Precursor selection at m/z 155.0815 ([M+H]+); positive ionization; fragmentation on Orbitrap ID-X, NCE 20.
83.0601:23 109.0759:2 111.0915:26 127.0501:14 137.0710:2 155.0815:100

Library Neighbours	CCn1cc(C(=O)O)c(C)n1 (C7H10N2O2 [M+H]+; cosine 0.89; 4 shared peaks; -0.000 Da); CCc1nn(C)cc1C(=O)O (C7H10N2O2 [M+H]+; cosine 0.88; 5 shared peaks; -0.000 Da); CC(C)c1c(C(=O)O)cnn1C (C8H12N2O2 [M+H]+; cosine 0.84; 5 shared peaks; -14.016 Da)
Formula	C7H10N2O2
Rdbe	4
Groups	carboxylic acid, pyrazole
Smiles	CCn1ncc(C(=O)O)c1C
